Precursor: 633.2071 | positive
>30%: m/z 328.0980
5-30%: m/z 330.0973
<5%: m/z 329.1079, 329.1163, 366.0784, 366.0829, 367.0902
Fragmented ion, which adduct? [2M+Na]+. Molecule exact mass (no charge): 305.1086. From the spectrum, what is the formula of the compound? C16H19NO3S. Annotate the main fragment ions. 328.0980 C16H19NNaO3S+. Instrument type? Bruker timsTOF Pro 2. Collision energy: 20 eV. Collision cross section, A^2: 257.4.
